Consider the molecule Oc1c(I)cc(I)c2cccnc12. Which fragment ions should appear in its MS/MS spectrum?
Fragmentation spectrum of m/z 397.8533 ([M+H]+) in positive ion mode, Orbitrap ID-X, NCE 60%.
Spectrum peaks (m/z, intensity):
116.0491 4
144.0440 100
242.9541 2
270.9492 12
